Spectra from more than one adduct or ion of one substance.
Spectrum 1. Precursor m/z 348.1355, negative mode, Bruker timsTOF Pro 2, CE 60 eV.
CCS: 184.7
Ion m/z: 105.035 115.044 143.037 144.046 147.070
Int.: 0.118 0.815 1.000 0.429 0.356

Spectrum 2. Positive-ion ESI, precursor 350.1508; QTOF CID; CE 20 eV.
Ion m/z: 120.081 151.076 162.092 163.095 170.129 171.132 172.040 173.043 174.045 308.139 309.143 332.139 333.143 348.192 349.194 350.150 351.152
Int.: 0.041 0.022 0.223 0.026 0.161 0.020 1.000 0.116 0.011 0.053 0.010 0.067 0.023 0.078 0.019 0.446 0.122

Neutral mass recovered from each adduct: 349.1428 from 348.1355 as [M-H]-; 349.1435 from 350.1508 as [M+H]+.
Q: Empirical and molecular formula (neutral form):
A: C20H19N3O3
Q: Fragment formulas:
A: from the [M+H]+ precursor, 332.139 C20H18N3O2+; 308.139 C18H18N3O2+; 172.040 C10H6NO2+; 162.092 C10H12NO+; 120.081 C8H10N+
Q: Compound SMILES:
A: CC(=O)Nc1ccc(CCNC(=O)c2ccc(-c3cnco3)cc2)cc1
